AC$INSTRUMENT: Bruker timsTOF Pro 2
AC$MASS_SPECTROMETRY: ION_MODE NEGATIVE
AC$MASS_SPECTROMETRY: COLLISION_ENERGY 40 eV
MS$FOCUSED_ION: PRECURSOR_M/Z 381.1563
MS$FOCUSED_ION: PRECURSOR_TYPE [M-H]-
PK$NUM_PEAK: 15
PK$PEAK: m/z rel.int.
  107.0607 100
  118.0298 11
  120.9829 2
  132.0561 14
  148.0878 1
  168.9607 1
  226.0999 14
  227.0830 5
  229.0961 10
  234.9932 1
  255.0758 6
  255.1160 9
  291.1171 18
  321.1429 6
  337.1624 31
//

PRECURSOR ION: C20H21N4O4-
FRAGMENTS: 226.0999 C13H12N3O-, 132.0561 C7H6N3-, 107.0607 C6H7N2-
FORMULA: C20H22N4O4
SMILES: Cc1ncc(C(=O)Nc2cccc(C(=O)N3CCCCC3C(=O)O)c2)c(C)n1
